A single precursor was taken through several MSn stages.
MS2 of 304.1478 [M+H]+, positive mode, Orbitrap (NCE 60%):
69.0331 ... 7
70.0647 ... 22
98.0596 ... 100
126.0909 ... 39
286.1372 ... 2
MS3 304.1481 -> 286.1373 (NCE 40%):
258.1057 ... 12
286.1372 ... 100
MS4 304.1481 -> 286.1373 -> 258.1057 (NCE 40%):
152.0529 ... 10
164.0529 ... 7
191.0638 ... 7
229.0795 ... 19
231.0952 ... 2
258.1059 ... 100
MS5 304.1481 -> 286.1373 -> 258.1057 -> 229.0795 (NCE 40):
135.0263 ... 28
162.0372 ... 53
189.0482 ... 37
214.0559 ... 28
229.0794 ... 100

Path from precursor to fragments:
C16H22N3OS+ -(H2O)-> C16H20N3S+ -(C2H4)-> C14H16N3S+ -(CH3N)-> C13H13N2S+
1. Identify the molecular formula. C16H21N3OS
2. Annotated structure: CCc1cccc2sc(NCCCN3CCCC3=O)nc12
